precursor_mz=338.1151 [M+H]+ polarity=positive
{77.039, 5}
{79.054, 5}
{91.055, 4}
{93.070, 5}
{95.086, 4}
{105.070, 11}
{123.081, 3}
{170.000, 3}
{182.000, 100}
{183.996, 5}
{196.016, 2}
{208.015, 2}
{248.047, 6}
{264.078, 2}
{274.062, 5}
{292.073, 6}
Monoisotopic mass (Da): 337.1072. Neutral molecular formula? C13H18F3N3O2S. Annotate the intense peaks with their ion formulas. 248.047 C9H9F3N3S+; 182.000 C4H3F3N3S+; 105.070 C8H9+. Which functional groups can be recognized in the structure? alcohol, piperidine, trifluoromethyl. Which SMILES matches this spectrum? CCOC1CC(O)C12CCN(c1nnc(C(F)(F)F)s1)CC2. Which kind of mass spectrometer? Bruker timsTOF Pro 2. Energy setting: 40 eV. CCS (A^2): 172.2.
